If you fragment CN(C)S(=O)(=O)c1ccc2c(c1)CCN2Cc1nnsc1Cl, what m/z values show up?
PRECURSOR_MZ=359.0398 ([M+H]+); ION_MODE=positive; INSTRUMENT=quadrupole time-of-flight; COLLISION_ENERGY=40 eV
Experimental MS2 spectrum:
(89.039, 45)
(104.956, 678)
(117.058, 110)
(131.073, 999)
(133.971, 49)
(134.061, 176)
(142.066, 46)
(143.073, 143)
(154.066, 87)
(182.990, 79)
(186.038, 298)
(187.045, 346)
(188.028, 87)
(189.035, 110)
(222.013, 66)
(238.010, 67)
(250.020, 325)
(266.016, 45)
CCS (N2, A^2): 179.6
